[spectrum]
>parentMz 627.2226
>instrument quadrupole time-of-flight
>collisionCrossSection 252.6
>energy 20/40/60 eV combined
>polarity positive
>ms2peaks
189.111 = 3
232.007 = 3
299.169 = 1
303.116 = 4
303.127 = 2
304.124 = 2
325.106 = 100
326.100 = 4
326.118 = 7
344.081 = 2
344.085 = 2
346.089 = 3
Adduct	[2M+Na]+
Formula	C15H15FN4O2
Smiles	COc1c(NC(=O)c2cc3c(F)cccc3[nH]2)c(C)nn1C
